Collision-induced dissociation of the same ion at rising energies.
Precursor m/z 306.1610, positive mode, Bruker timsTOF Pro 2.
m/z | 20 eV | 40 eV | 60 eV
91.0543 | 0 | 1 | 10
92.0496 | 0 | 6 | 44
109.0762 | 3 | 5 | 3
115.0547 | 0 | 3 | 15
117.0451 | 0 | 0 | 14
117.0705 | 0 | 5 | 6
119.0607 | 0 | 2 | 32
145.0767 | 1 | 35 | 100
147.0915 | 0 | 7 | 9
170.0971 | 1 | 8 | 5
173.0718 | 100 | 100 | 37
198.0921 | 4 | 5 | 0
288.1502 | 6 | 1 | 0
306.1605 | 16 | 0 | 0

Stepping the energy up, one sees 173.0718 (C10H9N2O+) lose its lead to 145.0767 (C9H9N2+).
Question: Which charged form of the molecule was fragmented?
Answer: [M+H]+
Question: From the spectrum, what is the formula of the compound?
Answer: C19H19N3O
Question: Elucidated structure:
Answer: Cc1cccc2nc(CN3CCc4ccccc4C3)cc(=O)n12
